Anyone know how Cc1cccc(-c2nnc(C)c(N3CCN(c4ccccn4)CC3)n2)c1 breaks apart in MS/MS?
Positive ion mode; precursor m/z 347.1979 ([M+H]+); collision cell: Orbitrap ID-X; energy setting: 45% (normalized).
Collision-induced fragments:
dominant [> 30 %]: 147.0913 [C9H11N2+] 227.1290 [C13H15N4+]
intermediate [5–30 %]: 148.0865 [C8H10N3+] 200.1179
minor [≤ 5 %]: 121.0756 [C7H9N2+] 347.1976 [C20H23N6+]
